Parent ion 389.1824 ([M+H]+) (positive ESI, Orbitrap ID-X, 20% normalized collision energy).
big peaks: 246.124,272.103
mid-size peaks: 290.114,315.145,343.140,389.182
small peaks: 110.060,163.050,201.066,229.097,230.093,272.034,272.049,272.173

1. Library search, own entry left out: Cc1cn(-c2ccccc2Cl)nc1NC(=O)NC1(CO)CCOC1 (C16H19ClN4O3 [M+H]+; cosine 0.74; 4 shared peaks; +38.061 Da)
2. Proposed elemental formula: C19H24N4O5
3. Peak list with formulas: 343.140 C17H19N4O4+; 315.145 C16H19N4O3+; 272.103 C14H14N3O3+; 246.124 C13H16N3O2+; 163.050 C8H7N2O2+
4. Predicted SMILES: O=C(NC(C)C(=O)OCC)N1CCC(n2c(=O)[nH]c3ccccc3c2=O)CC1
